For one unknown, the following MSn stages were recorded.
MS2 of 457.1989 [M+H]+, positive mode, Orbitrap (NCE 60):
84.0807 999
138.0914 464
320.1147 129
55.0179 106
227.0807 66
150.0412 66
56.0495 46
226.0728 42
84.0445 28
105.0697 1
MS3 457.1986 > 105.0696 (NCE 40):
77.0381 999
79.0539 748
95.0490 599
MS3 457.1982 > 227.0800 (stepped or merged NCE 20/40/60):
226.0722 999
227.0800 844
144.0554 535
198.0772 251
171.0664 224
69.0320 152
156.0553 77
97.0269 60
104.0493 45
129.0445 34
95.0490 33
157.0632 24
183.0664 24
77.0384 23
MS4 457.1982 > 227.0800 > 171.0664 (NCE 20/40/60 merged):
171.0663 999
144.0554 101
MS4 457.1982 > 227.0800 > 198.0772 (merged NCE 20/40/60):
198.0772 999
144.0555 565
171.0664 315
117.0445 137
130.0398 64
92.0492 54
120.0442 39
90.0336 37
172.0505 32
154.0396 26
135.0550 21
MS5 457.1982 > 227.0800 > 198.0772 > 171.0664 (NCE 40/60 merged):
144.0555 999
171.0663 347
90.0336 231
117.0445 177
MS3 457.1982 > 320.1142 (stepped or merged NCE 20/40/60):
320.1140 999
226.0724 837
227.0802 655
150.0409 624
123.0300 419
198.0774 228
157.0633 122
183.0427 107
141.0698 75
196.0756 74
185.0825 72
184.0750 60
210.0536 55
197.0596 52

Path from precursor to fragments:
C25H25N6O3+ -(C14H16NO2)-> C11H9N5O+ -(CHO)-> C10H8N5+ -(CHN)-> C9H7N4+
C25H25N6O3+ -(C8H11NO)-> C17H14N5O2+
1. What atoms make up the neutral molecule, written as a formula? C25H24N6O3
2. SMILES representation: C=CC(=O)N1CCCC(n2c(=O)n(-c3ccc(Oc4ccccc4)cc3)c3c(N)ncnc32)C1
